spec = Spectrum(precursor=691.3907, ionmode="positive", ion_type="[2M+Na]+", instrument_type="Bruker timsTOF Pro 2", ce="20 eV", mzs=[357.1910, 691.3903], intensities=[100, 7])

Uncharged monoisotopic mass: 334.2005
What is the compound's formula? C17H26N4O3
